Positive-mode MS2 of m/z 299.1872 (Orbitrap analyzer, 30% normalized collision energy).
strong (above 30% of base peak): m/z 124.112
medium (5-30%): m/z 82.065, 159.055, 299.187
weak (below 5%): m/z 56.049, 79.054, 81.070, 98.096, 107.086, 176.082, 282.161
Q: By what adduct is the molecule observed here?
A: [M+H]+
Q: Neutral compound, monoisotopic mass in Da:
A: 298.1794
Q: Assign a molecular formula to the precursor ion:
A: C17H23N4O+
Q: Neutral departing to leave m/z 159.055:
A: C8H16N2
Q: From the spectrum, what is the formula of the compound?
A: C17H22N4O
Q: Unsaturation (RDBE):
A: 9
Q: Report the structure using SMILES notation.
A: Cn1nc(C(=O)NC2CC3CCCC(C2)N3)c2ccccc21
